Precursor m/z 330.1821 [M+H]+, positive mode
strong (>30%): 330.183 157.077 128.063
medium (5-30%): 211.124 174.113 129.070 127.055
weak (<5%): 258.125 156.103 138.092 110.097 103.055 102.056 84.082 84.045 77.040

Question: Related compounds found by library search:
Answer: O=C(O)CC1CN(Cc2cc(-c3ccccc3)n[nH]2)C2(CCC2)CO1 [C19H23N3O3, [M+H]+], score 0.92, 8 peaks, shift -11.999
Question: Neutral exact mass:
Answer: 329.1739
Question: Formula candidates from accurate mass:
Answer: C15H30ClF2NS (-2.2 ppm), C16H28NO4P (-2.3 ppm), C18H23N3O3 (+2.7 ppm), C15H24F5NO (-9.1 ppm), C23H23NO (-9.5 ppm); 35 CHNOPSFCl formulas within 10 ppm
Question: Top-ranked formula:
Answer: C18H23N3O3
Question: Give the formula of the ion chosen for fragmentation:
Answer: C18H24N3O3+
Question: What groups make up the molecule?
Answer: carboxylic acid; tertiary amine; benzene ring; morpholine; pyrazole
Question: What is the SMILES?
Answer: c1cccc(-c2cc(CN3CC(CC(=O)O)OC(C)(C)C3)[nH]n2)c1
Question: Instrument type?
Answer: Bruker timsTOF Pro 2
Question: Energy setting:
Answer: 20/40/60 eV combined
Question: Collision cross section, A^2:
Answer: 185.4
